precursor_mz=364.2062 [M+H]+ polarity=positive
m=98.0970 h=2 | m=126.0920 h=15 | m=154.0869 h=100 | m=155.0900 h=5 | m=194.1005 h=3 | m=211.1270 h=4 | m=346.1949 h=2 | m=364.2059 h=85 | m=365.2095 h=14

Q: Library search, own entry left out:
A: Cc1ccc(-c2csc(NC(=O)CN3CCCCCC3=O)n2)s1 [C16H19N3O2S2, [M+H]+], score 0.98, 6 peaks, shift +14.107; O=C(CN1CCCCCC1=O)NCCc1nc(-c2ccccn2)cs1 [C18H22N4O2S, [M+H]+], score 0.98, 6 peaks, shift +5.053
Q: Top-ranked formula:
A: C19H29N3O2S
Q: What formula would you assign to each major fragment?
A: 211.1270 C11H19N2S+; 194.1005 C11H16NS+; 154.0869 C8H12NO2+; 126.0920 C7H12NO+
Q: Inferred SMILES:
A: O=C(CN1CCCCCC1=O)NCCc1nc(C2CCCCC2)cs1
Q: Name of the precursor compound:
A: N-[2-(4-cyclohexyl-1,3-thiazol-2-yl)ethyl]-2-(2-oxoazepan-1-yl)acetamide
Q: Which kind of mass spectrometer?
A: Bruker timsTOF Pro 2
Q: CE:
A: 20 eV
Q: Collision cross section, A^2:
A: 186.2
